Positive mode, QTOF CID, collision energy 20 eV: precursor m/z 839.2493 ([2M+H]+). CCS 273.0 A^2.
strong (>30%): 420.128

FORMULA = C19H16F3N5O3
FRAGMENTS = 420.128 C19H17F3N5O3+
